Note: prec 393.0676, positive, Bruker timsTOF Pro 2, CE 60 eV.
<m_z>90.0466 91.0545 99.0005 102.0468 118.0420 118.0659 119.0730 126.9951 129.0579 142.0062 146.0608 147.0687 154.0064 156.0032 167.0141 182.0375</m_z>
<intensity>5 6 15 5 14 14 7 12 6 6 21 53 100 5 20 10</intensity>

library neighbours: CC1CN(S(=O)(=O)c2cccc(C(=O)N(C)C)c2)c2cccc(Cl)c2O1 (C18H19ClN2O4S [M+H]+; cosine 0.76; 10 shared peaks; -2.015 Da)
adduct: [M+H]+
formula: C18H17ClN2O4S
precursor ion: C18H18ClN2O4S+
diagnostic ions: 91.0545 = benzyl/tropylium
smiles: CC1CN(S(=O)(=O)c2ccc3c(c2)C(=O)NCC3)c2cccc(Cl)c2O1
name: 7-[(8-chloro-2-methyl-3,4-dihydro-2H-1,4-benzoxazin-4-yl)sulfonyl]-1,2,3,4-tetrahydroisoquinolin-1-one
